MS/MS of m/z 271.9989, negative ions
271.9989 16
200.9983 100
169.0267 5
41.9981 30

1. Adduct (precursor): [M-H]-
2. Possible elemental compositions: C7H5FN5O4P (-0.5 ppm), C9H3N7O2S (-2.6 ppm), C11H6F3NO2S (-3.5 ppm), C10H4N5O3P (+3.7 ppm), C7H12ClNO6S (-4.4 ppm); 20 CHNOPSFCl formulas within 5 ppm
3. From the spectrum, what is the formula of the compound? C11H6F3NO2S
4. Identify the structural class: Trifluoromethylbenzenes
5. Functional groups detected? imide, thioether, benzene ring, trifluoromethyl
6. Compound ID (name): TCS-PIM-1-4a
7. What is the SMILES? O=C1NC(=O)C(=Cc2cccc(C(F)(F)F)c2)S1
8. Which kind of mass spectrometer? Orbitrap ID-X
9. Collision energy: 30% (normalized)
